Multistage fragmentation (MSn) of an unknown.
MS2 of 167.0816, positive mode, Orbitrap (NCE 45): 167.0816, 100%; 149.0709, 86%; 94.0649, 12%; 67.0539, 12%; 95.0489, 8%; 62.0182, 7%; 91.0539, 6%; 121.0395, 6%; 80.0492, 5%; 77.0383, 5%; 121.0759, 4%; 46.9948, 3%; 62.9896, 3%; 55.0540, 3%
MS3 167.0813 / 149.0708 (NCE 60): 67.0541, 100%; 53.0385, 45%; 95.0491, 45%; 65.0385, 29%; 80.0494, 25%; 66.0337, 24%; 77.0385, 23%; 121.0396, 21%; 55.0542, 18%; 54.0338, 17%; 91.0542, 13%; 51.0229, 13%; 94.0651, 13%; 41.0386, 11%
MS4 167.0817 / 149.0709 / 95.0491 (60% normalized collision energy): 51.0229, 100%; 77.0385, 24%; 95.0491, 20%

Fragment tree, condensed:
C8H11N2O2+, minus H2O gives C8H9N2O+, minus C2H2N2 gives C6H7O+
Adduct: [M+H]+
Formula: C8H10N2O2
Smiles: O=C(O)c1n[nH]c2c1CCCC2
